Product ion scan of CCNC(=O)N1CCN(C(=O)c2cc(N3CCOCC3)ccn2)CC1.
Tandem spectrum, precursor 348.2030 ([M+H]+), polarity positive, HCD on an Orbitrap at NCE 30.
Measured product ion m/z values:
#m/z	Abund
181.098	3
234.124	25
259.156	10
277.166	100
303.146	2
348.203	3
